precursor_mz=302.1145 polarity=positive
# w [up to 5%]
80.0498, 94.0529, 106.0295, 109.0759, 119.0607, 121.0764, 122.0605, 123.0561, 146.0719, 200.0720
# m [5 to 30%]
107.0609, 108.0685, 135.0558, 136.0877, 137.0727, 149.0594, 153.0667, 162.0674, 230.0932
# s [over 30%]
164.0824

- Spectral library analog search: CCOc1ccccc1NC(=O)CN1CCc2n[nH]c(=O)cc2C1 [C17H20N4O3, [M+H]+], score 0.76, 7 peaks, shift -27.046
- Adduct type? [M+H]+
- Candidate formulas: C7H17ClFN7O3 (+2.3 ppm), C15H15N3O4 (+3.2 ppm), C7H20ClN7O2S (-5.1 ppm), C10H24ClN3OS2 (+7.6 ppm), C12H16F5NO2 (-9.6 ppm); 39 CHNOPSFCl formulas within 10 ppm
- Chemical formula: C15H15N3O4
- Top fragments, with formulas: 164.0824 C8H10N3O+, 137.0727 C7H9N2O+, 136.0877 C7H10N3+, 135.0558 C7H7N2O+, 107.0609 C6H7N2+
- Any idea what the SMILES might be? CNc1ccc(C(=O)N2CCc3occc3C2C(=O)O)cn1
- Chemical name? 5-[6-(methylamino)pyridine-3-carbonyl]-4H,5H,6H,7H-furo[3,2-c]pyridine-4-carboxylic acid
- MS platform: Bruker timsTOF Pro 2
- Energy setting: 40 eV
- CCS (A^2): 173.7
